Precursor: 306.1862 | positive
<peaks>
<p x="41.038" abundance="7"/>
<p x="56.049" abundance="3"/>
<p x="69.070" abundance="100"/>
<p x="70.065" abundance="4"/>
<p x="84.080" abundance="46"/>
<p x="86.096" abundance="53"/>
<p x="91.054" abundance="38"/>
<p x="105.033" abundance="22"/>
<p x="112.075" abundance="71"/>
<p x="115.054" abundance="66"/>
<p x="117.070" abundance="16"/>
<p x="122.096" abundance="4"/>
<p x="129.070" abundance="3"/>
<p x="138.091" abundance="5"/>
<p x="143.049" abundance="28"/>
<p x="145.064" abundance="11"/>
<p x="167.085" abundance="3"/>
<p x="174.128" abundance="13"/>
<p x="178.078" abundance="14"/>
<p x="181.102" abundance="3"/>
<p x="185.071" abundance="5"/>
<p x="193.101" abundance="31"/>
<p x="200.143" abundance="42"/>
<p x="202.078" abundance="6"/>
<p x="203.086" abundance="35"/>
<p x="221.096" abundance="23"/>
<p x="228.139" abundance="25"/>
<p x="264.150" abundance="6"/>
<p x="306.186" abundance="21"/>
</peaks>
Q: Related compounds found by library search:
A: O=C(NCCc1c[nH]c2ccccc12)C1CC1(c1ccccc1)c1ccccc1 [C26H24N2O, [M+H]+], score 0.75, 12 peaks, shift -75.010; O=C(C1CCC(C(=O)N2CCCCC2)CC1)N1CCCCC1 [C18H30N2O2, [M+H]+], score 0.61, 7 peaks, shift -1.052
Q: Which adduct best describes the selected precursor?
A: [M+H]+
Q: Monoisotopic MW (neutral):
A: 305.1780
Q: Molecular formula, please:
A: C21H23NO
Q: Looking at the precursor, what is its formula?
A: C21H24NO+
Q: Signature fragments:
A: 84.080 = tetrahydropyridinium (piperidine type)
Q: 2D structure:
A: O=C(C1CC1(c1ccccc1)c1ccccc1)N1CCCCC1
Q: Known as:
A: 1-[(2,2-diphenylcyclopropyl)carbonyl]piperidine
Q: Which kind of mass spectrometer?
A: Orbitrap ID-X
Q: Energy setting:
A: NCE 45%
